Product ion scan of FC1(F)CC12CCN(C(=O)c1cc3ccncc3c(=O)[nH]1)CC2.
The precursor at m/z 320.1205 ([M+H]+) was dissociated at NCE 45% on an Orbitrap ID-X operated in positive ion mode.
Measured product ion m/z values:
270.124 100
202.061 61
145.040 24
147.055 7
320.120 6
96.081 5
300.114 3
160.063 2
190.061 2
117.045 2
